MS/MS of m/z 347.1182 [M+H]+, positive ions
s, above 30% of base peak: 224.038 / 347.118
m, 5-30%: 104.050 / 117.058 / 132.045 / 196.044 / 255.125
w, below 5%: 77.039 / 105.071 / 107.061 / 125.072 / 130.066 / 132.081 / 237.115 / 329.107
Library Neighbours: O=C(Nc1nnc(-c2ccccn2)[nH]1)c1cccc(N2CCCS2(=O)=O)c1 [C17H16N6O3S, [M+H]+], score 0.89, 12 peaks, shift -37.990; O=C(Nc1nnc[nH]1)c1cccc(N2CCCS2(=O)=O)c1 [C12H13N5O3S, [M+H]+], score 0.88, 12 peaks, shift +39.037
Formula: C16H18N4O3S
Diagnostic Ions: 77.039 = phenyl
Smiles: Cc1cc(C)nc(NC(=O)c2cccc(N3CCCS3(=O)=O)c2)n1
Instrument: Bruker timsTOF Pro 2
Collision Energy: 20/40/60 eV combined
Ccs: 183.3
